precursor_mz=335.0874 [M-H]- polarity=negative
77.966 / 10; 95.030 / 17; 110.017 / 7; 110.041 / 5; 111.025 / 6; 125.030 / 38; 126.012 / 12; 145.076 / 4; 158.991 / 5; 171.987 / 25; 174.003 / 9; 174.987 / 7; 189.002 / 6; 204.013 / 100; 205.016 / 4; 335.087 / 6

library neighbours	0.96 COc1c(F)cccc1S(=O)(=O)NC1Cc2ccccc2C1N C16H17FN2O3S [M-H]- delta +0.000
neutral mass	336.0944
formula	C16H17FN2O3S
fragments	204.013 C7H7FNO3S-; 174.987 C6H4FO3S-; 174.003 C6H5FNO2S-; 171.987 C6H3FNO2S-; 111.025 C6H4FO-; 110.017 C6H3FO-; 95.030 C6H4F-; 77.966 NO2S-
groups	methoxy; primary amine; sulfonamide; benzene ring; aryl fluoride
smiles	c12ccccc1CC(NS(=O)(=O)c1ccc(F)cc1OC)C2N
instrument	Bruker timsTOF Pro 2
collision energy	40 eV
ccs	173.3
